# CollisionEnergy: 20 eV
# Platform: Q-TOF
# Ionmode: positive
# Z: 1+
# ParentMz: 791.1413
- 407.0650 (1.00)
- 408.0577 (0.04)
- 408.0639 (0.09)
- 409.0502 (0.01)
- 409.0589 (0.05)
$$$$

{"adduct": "[2M+Na]+", "formula": "C17H15F3N2O3S", "precursor_ion": "C34H30F6N4NaO6S2+"}
